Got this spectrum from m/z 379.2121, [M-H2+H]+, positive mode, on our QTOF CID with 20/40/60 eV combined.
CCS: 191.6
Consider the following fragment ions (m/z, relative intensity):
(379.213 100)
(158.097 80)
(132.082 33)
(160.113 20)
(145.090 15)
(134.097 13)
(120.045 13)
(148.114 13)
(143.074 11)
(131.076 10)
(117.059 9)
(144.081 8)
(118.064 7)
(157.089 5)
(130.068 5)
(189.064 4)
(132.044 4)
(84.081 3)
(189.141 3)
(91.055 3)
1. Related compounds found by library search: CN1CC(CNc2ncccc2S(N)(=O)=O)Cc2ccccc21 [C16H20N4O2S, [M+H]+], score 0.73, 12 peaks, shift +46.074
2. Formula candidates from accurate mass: C14H29F5N4O2 (-1.6 ppm), C22H28N4O2 (-2.0 ppm), C15H33FN6S2 (+3.3 ppm), C15H33N4O5P (+4.3 ppm), C20H27F3N4 (+4.5 ppm); 41 CHNOPSFCl formulas within 10 ppm
3. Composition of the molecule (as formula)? C22H28N4O2
4. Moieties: amide; tertiary amine; aniline nitrogen; benzene ring
5. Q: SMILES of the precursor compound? CC1CN(C)c2ccccc2CN1CC(=O)Nc1cccc(C(=O)N(C)C)c1
6. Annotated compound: 3-[2-(1,3-dimethyl-2,3,4,5-tetrahydro-1H-1,4-benzodiazepin-4-yl)acetamido]-N,N-dimethylbenzamide
